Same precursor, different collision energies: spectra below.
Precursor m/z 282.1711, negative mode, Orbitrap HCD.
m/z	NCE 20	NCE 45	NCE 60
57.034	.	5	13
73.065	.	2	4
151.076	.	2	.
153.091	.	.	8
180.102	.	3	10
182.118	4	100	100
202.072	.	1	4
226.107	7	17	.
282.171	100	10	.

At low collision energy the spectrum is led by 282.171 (C15H24NO4-); at high energy, 182.118 (C10H16NO2-) takes over.
{"adduct": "[M-H]-", "fragments": "226.107 C11H16NO4-; 182.118 C10H16NO2-; 57.034 C3H5O-", "formula": "C15H25NO4", "smiles": "CC(C)(C)OC(=O)N1CC2(CCC(CC(=O)O)CC2)C1"}
